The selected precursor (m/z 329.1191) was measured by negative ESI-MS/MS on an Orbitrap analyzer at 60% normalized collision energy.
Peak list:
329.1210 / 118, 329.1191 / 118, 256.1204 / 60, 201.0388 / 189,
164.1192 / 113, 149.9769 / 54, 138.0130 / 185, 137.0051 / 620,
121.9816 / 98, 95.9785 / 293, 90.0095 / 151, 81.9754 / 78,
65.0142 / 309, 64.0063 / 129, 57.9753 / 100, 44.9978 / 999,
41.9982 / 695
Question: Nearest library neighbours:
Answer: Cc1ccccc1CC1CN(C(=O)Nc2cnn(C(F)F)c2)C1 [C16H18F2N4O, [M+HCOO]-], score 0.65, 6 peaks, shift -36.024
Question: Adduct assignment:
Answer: [M-H]-
Question: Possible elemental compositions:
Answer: C15H24ClN2O2P (0.0 ppm), C15H18N6OS (+0.3 ppm), C13H28FO2PS2 (+3.5 ppm), C9H21Cl2FN8 (+4.1 ppm); 33 CHNOPSFCl formulas within 5 ppm
Question: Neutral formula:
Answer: C15H18N6OS
Question: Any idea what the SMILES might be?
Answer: Cc1nsc(NC(=O)N2CCC(c3cnn(C)c3)CC2)c1C#N
